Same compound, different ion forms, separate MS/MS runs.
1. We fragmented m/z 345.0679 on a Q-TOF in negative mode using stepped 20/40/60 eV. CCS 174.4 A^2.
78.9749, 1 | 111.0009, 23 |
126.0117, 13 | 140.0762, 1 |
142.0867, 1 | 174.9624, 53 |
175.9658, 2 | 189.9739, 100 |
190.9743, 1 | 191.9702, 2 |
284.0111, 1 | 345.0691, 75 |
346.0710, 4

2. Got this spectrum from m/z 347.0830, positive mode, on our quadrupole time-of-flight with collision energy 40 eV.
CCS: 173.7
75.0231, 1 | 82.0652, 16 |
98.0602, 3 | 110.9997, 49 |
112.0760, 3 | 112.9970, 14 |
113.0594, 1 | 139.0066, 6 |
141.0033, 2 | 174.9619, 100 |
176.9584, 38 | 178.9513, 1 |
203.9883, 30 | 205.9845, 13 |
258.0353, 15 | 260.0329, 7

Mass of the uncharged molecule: 346.0752 from 345.0679 as [M-H]-; 346.0757 from 347.0830 as [M+H]+.
Assigned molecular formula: C14H19ClN2O4S. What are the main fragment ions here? from the [M+H]+ precursor, 258.0353 C11H13ClNO2S+; 203.9883 C7H7ClNO2S+; 174.9619 C6H4ClO2S+; 110.9997 C6H4Cl+; 82.0652 C5H8N+. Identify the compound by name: 1-(4-chlorobenzenesulfonyl)-N-(2-hydroxyethyl)piperidine-4-carboxamide. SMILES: O=C(NCCO)C1CCN(S(=O)(=O)c2ccc(Cl)cc2)CC1.
